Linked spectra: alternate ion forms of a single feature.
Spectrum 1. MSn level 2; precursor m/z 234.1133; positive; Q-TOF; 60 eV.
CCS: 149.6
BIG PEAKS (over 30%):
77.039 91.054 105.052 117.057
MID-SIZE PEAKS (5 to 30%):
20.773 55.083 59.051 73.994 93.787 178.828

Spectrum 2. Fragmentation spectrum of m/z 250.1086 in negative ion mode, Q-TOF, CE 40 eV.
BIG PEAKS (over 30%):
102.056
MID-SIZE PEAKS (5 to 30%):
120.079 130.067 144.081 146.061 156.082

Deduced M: 251.1166 from 234.1133 as [M+H-H2O]+, 251.1159 from 250.1086 as [M-H]-.
- Molecular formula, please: C13H17NO4
- Label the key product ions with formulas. from the [M-H]- precursor, 156.082 C11H10N-; 146.061 C9H8NO-; 144.081 C10H10N-; 130.067 C9H8N-; 102.056 C4H8NO2-
- 2D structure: COCCC(=O)Nc1cc(C(=O)O)c(C)cc1C
